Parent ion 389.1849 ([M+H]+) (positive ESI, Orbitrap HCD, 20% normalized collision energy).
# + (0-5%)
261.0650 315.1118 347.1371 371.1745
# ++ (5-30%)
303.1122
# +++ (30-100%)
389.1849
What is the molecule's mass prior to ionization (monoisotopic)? 388.1778
Calculated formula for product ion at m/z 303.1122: C14H16ClN6+
Q: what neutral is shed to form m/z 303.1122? C5H10O
Neutral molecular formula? C19H25ClN6O
Structure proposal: CC(C)C(CO)Nc1nc(Nc2cccc(Cl)c2)c2ncn(C(C)C)c2n1
So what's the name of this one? purvalanol A
